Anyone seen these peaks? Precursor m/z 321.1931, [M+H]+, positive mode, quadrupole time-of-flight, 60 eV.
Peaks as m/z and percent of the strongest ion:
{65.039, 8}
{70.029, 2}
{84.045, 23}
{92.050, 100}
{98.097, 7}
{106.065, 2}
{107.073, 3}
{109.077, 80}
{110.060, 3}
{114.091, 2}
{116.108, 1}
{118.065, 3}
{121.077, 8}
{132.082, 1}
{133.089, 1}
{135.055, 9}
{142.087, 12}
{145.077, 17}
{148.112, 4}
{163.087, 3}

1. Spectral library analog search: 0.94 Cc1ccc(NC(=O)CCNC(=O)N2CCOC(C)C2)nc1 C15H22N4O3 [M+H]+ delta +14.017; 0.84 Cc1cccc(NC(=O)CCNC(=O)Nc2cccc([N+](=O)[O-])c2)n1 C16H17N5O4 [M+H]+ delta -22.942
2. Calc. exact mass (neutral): 320.1848
3. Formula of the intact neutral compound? C16H24N4O3
4. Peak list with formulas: 145.077 C9H9N2+, 142.087 C7H12NO2+, 135.055 C7H7N2O+, 121.077 C7H9N2+, 109.077 C6H9N2+, 92.050 C6H6N+, 84.045 C4H6NO+, 65.039 C5H5+
5. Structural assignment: C(=O)(NCCC(=O)Nc1ccc(C)cn1)N1CC(C)OC(C)C1
6. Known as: 3-[(2,6-dimethylmorpholine-4-carbonyl)amino]-N-(5-methylpyridin-2-yl)propanamide
